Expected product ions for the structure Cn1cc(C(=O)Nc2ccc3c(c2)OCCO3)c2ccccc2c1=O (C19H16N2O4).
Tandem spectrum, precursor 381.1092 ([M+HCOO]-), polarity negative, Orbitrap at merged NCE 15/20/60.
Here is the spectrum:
strong (>30%): 335.102 [C19H15N2O4-]
medium (5-30%): 251.082 [C15H11N2O2-] 279.076 [C16H11N2O3-]
weak (<5%): 44.998 130.066 [C9H8N-] 158.061 [C10H8NO-] 263.045 [C15H7N2O3-] 264.053 278.069 307.071 [C17H11N2O4-]
